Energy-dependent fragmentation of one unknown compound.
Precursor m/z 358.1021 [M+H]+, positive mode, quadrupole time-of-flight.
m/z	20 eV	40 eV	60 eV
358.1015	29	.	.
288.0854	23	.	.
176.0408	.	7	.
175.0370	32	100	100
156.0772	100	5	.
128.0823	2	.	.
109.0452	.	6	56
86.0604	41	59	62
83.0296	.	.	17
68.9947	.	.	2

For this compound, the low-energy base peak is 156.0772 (C6H10N3O2+) and the high-energy base peak is 175.0370 (C8H6F3O+).
Fragments: 288.0854 C13H13F3NO3+; 175.0370 C8H6F3O+; 156.0772 C6H10N3O2+; 86.0604 C4H8NO+
Formula: C15H14F3N3O4
Smiles: O=C(Cc1cccc(OC(F)(F)F)c1)N1CCOCC1c1ncon1
